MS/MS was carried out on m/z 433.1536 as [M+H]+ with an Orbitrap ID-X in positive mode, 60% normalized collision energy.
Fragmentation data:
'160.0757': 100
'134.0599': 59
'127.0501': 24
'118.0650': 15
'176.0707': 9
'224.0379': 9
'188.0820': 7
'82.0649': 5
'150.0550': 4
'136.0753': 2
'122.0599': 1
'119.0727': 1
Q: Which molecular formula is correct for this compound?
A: C20H24N4O5S
Q: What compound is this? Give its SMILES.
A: COc1cnc(OC2CCN(S(=O)(=O)c3ccc4c(c3)CCN4C(C)=O)CC2)nc1
